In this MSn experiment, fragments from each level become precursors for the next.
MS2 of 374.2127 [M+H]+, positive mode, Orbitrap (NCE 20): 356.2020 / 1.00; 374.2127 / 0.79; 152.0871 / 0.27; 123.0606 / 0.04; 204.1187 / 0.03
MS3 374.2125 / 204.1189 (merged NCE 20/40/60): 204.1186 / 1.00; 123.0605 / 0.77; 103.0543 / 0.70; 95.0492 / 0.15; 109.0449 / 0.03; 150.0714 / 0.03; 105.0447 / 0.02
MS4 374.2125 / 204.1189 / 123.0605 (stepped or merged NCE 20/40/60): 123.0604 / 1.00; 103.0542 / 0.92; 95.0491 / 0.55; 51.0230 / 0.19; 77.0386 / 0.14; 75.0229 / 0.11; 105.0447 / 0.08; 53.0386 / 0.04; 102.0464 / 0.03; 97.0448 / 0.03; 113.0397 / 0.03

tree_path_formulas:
C22H29FNO3+, minus C9H14O3 gives C13H15FN+, minus C5H7N gives C8H8F+
FORMULA: C22H28FNO3
SMILES: COc1cccc(C(O)C2CCN(CCc3ccc(F)cc3)CC2)c1OC
NAME: Volinanserin
